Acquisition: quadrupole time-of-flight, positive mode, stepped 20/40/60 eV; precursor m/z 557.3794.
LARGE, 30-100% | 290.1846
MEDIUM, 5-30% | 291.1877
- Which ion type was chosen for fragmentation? [2M+Na]+
- Based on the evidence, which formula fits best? C14H25N3O2
